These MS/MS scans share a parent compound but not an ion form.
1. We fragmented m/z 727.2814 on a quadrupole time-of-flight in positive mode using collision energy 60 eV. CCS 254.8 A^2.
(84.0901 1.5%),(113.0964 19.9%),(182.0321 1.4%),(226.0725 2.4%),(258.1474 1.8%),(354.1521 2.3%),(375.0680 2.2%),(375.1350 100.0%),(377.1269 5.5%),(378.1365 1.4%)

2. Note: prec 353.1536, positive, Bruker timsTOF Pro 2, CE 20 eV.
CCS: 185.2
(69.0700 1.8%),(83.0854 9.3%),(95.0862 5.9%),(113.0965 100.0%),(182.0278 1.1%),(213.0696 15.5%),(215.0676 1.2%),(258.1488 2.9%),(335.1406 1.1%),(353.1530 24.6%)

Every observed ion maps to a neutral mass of 352.1461 from 727.2814 as [2M+Na]+, 352.1463 from 353.1536 as [M+H]+.
{"formula": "C17H24N2O4S", "fragments": "from the [2M+Na]+ precursor, 375.1350 C17H24N2NaO4S+; 113.0964 C7H13O+", "name": "N-methyl-1-[(2R,3R)-3-(propan-2-yl)oxolane-2-carbonyl]-2,3-dihydro-1H-indole-6-sulfonamide", "smiles": "CNS(=O)(=O)c1ccc2c(c1)N(C(=O)C1OCCC1C(C)C)CC2"}
